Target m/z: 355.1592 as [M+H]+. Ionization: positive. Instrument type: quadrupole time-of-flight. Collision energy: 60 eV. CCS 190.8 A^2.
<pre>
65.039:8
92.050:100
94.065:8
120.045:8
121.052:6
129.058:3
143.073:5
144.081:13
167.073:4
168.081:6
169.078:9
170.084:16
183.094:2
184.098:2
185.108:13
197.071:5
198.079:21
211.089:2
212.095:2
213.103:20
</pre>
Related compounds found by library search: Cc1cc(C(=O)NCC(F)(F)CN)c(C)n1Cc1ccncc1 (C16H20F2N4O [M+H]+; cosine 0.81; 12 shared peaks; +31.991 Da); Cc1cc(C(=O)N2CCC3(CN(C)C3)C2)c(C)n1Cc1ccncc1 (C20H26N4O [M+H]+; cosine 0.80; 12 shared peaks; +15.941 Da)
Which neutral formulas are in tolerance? C19H22N4OS (+1.4 ppm), C17H27N2O2PS (-3.3 ppm), C13H24F2N4O3S (-5.1 ppm), C12H24F5N2O2P (+6.7 ppm), C16H26N4OS2 (-8.1 ppm); 65 CHNOPSFCl formulas within 10 ppm
Provide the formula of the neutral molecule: C19H22N4OS
Fragment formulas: 213.103 C13H13N2O+; 198.079 C12H10N2O+; 185.108 C12H13N2+; 170.084 C11H10N2+; 92.050 C6H6N+
Give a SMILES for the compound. Cc1nc(CNC(=O)c2cc(C)n(Cc3ccccn3)c2C)sc1C
Title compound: N-[(4,5-dimethyl-1,3-thiazol-2-yl)methyl]-2,5-dimethyl-1-[(pyridin-2-yl)methyl]-1H-pyrrole-3-carboxamide
